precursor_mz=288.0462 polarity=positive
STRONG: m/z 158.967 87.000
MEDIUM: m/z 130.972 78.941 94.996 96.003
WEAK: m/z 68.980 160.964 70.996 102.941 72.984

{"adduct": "[M+H]+", "formula": "C12H14ClNO3S", "smiles": "Cc1csc(C(=O)N2CC(C)C(C(=O)O)C2)c1Cl", "instrument": "Bruker timsTOF Pro 2", "collision_energy": "60 eV", "ccs": "159.5"}
